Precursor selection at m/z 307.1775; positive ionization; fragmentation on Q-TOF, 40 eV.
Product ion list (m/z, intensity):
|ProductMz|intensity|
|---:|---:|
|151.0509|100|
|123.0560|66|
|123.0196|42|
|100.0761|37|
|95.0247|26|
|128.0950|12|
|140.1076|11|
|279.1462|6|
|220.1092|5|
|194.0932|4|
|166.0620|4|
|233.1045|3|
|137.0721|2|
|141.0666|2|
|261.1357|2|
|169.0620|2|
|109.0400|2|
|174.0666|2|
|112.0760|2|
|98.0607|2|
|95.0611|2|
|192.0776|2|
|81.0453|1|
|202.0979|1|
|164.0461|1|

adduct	[M+H]+
formula	C15H22N4O3
groups	amide, tertiary amine, morpholine, pyrrolidine
smiles	CCOc1cnc(C(=O)N2CCC(N3CCOCC3)C2)cn1
